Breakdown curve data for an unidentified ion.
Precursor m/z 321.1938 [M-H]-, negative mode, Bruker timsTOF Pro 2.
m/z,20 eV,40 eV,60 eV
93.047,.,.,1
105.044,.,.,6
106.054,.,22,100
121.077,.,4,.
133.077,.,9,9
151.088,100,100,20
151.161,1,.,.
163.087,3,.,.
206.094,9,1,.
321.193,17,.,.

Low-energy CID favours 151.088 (C8H11N2O-), whereas high-energy CID favours 106.054 (C6H6N2-).
- Annotated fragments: 151.088 C8H11N2O-; 106.054 C6H6N2-
- Elemental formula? C16H26N4O3
- Please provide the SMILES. CC(O)C1CCCN1C(=O)NCC1CCCOC1c1cn[nH]c1
- So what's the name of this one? (2R)-2-(1-hydroxyethyl)-N-{[(2RS,3SR)-2-(1H-pyrazol-4-yl)oxan-3-yl]methyl}pyrrolidine-1-carboxamide
